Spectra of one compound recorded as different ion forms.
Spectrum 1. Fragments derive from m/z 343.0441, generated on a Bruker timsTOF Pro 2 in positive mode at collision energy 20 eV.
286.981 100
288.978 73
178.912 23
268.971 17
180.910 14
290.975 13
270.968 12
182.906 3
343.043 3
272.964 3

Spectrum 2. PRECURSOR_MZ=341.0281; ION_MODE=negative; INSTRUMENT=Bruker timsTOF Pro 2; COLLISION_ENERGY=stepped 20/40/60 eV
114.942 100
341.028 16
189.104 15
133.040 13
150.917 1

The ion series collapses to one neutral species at 342.0368 from 343.0441 as [M+H]+; 342.0354 from 341.0281 as [M-H]-.
Neutral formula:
C15H16Cl2N2OS
Exercise: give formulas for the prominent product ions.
from the [M+H]+ precursor, 286.981 C11H9Cl2N2OS+; 268.971 C11H7Cl2N2S+; 178.912 C5HCl2OS+
Compound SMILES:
Clc1cc(C(=O)Nc2ccccc2NC(C)(C)C)c(Cl)s1
Any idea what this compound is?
N-[2-(tert-butylamino)phenyl]-2,5-dichlorothiophene-3-carboxamide
